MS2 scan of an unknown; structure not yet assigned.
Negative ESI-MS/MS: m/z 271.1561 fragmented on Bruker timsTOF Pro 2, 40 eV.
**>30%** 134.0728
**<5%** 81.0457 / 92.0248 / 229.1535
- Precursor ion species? [M-H]-
- Molecular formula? C15H20N4O
- Structural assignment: CC1CC1N1CC(Nc2ccnc(C3CC3)n2)CC1=O
